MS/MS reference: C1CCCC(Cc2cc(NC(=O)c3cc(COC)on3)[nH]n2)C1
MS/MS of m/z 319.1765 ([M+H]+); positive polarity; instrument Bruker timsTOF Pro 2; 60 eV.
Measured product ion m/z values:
major (above 30% of base peak)	110.035 [C4H4N3O+] / 122.035 [C5H4N3O+] / 123.043 / 206.130 [C11H16N3O+]
moderate (5-30%)	96.056 [C4H6N3+] / 124.051 [C5H6N3O+] / 140.035 [C6H6NO3+] / 190.135 [C11H16N3+]
CCS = 187.0
